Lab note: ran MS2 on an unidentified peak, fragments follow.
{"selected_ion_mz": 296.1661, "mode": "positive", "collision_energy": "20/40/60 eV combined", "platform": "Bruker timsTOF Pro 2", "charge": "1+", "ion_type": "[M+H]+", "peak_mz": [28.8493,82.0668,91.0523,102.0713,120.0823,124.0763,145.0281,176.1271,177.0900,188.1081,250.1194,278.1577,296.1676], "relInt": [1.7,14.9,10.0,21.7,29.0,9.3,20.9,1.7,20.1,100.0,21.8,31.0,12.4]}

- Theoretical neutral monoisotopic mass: 295.1584
- Formula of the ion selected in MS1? C16H23FNO3+
- Annotate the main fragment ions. 278.1577 C16H21FNO2+, 188.1081 C9H15FNO2+, 120.0823 C5H11FNO+
- How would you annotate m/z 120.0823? C5H11FNO+
- Losses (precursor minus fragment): H2O (water) to 278.1577
- Proposed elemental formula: C16H22FNO3
- Unsaturation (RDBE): 6
- What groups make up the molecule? amide, alcohol, benzene ring, pyrrolidine
- Molecular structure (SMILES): Cc1ccc(OCCCC(=O)N2CC(F)CC2CO)cc1
